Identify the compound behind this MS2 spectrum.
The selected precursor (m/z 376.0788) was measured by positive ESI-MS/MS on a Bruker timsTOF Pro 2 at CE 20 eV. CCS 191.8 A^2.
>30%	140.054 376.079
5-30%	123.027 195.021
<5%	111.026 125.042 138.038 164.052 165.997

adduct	[M+H]+
formula	C17H17N3O3S2
smiles	C(CNS(=O)(=O)c1ccc(C#N)cc1)C(=O)N1CCc2sccc2C1
